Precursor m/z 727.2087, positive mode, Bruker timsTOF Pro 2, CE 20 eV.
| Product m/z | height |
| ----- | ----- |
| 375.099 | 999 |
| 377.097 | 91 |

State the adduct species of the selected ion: [2M+Na]+
Empirical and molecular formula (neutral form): C16H20N2O5S
Formula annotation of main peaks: 375.099 C16H20N2NaO5S+
